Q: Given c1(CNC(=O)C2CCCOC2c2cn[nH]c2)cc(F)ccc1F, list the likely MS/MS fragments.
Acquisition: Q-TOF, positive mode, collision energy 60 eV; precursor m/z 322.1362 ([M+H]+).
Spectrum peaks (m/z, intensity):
strong (>30%): 127.036 [C7H5F2+]
medium (5-30%): 80.050 [C5H6N+] 81.045 [C4H5N2+] 101.020 107.030 107.061 [C6H7N2+]
weak (<5%): 93.058 [C6H7N+] 119.061 [C7H7N2+]
